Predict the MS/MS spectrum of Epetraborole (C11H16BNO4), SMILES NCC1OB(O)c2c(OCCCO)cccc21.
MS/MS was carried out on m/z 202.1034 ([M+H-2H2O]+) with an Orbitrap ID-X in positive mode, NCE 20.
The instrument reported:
158.0767 = 26 / 161.0646 = 22 / 162.0720 = 22 / 174.0722 = 162 / 184.0932 = 35 / 202.1036 = 999
